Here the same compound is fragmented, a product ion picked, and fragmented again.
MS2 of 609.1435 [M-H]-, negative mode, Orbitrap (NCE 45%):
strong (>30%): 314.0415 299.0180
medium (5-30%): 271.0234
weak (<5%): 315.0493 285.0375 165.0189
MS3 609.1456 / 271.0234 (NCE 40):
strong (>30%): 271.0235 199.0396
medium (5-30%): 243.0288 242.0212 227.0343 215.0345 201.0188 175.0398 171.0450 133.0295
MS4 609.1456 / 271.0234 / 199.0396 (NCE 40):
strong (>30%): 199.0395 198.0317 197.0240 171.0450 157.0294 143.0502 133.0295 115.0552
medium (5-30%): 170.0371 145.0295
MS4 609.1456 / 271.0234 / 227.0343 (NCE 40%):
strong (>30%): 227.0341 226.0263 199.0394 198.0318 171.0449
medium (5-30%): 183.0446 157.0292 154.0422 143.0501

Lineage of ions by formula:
C27H29O16-, minus C13H22O10 gives C14H7O6-, minus CO2 gives C13H7O4-
formula	C27H30O16
class	Flavonoid glycosides
smiles	O(C)c1cc(O)c2c(=O)c(OC3OC(CO)C(O)C(O)C3OC3OCC(O)C(O)C3O)c(-c3ccc(O)c(O)c3)oc2c1
